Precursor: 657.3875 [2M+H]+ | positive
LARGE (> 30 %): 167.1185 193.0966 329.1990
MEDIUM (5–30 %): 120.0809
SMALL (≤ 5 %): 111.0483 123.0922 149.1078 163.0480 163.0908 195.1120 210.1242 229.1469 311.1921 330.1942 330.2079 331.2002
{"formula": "C18H24N4O2", "fragments": "329.1990 C18H25N4O2+; 193.0966 C10H13N2O2+; 167.1185 C9H15N2O+; 120.0809 C8H10N+", "smiles": "Cc1cc(C)c(CNC(=O)C2CCCOC2c2nccn2C)cn1", "name": "(2R,3R)-N-[(4,6-dimethylpyridin-3-yl)methyl]-2-(1-methyl-1H-imidazol-2-yl)oxane-3-carboxamide", "instrument": "Bruker timsTOF Pro 2", "collision_energy": "60 eV", "ccs": "244.0"}
